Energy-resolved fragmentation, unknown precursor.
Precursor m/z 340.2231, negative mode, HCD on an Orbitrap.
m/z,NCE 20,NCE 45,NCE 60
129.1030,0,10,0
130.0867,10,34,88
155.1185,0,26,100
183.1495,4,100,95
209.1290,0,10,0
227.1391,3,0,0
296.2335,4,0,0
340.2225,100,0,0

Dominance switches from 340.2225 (C17H30N3O4-) to 155.1185 (C8H15N2O-) across the collision energy range.
Adduct: [M-H]-. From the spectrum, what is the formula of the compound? C17H31N3O4. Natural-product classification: Amino acids and Peptides; Small peptides. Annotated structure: CCC(C)C(N)C(=O)N1CCCC1C(=O)NC(C(=O)O)C(C)CC. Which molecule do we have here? diprotin A. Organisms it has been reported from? Bacillus cereus.
